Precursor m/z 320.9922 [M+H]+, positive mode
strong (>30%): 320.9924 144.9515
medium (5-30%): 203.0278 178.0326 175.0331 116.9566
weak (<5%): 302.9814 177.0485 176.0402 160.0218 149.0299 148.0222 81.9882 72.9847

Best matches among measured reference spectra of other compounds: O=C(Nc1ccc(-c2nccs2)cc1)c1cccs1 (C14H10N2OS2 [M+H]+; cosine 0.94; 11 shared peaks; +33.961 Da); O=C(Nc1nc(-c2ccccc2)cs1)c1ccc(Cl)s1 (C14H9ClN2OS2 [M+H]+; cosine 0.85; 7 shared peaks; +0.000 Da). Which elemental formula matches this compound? C14H9ClN2OS2. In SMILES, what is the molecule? c1cc(-c2nccs2)ccc1NC(=O)c1sccc1Cl. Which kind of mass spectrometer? Bruker timsTOF Pro 2. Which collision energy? 20/40/60 eV combined. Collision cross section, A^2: 172.6.
